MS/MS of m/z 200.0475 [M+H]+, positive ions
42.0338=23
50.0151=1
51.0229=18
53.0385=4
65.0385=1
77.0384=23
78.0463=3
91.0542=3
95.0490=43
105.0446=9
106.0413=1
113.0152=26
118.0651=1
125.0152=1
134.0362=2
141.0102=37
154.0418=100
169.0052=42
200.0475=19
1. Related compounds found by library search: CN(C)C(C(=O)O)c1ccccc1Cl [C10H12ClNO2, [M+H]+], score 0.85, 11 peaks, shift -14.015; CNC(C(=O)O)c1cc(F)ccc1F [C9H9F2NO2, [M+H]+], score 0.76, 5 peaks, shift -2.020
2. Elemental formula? C9H10ClNO2
3. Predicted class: Organic acids and derivatives / Carboxylic acids and derivatives
4. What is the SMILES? CNC(C(=O)O)c1ccccc1Cl
5. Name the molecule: (R)-2-(2-Chlorophenyl)-2-(methylamino)acetic acid
6. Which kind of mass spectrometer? Orbitrap ID-X, MSn scans merged into one pseudo-MS2
7. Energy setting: merged NCE 20/30/40/60
